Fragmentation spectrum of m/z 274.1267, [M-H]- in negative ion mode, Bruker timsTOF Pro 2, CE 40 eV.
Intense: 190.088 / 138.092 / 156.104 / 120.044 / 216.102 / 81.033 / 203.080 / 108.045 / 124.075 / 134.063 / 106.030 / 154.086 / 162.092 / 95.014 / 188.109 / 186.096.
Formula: C13H19F2NO3
Smiles: CC1C(C(=O)N2CCCC(CCC(=O)O)C2)C1(F)F
